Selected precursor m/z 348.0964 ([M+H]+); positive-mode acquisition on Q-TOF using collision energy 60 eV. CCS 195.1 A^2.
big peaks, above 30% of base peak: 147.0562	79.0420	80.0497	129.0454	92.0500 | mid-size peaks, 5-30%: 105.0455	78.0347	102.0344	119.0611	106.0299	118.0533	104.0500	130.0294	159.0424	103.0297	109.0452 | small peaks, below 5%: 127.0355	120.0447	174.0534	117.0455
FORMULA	C17H12F3N3O2
SMILES	FC(F)(F)c1cc(C)cc(NC(=O)c2cc(-c3cccnc3)on2)c1
